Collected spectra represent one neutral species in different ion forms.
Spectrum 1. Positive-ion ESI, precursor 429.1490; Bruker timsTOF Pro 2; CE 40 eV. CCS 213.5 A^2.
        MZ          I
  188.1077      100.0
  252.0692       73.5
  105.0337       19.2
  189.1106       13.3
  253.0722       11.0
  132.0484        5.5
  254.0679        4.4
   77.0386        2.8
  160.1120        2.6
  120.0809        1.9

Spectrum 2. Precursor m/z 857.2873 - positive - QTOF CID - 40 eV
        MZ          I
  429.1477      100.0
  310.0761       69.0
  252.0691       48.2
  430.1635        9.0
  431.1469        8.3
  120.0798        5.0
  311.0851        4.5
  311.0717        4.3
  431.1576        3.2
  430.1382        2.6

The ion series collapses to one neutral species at 428.1417 from 429.1490 as [M+H]+; 428.1400 from 857.2873 as [2M+H]+.
- So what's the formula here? C22H24N2O5S
- Which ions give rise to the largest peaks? from the [2M+H]+ precursor, 429.1477 C22H25N2O5S+; 252.0691 C12H14NO3S+; 120.0798 C8H10N+
- Any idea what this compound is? 2-(2,3-dihydro-1H-indol-1-yl)-2-oxoethyl 4-(piperidine-1-sulfonyl)benzoate
- Output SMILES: O=C(OCC(=O)N1CCc2ccccc21)c1ccc(S(=O)(=O)N2CCCCC2)cc1
